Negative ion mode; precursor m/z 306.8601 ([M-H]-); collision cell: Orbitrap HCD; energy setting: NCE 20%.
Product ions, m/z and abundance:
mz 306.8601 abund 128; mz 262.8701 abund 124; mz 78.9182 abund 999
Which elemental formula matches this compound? C8H6Br2O3. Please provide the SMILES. c1(C(=O)O)cc(Br)c(OC)c(Br)c1. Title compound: 3,5-dibromo-4-methoxybenzoic acid.
